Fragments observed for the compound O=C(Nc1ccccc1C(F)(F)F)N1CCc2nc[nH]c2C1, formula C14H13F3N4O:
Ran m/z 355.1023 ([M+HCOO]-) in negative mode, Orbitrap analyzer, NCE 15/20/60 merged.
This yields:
41.9981 (4), 44.9977 (4), 80.0375 (5), 93.0452 (16), 107.0483 (10), 122.0719 (58), 160.0373 (20), 309.0968 (100)
